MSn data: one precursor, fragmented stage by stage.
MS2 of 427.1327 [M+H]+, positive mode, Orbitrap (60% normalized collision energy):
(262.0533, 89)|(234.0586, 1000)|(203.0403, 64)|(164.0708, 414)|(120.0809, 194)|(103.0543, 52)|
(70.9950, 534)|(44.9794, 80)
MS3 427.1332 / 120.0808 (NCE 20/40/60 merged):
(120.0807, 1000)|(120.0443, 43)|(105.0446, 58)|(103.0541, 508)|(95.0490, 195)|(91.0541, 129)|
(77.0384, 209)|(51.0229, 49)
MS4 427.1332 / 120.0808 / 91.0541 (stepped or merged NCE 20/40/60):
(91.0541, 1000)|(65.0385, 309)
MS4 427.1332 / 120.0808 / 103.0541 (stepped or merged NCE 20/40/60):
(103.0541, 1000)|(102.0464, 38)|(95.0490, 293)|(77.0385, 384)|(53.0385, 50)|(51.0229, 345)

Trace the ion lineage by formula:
C22H23N2O5S+, minus C14H13NO5S gives C8H10N+, minus CH3N gives C7H7+
C22H23N2O5S+, minus C14H13NO5S gives C8H10N+, minus H3N gives C8H7+
FORMULA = C22H22N2O5S
SMILES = c1cccc(CC(NC(=O)Cc2csc(-c3cccc(OC)c3OC)n2)C(=O)O)c1
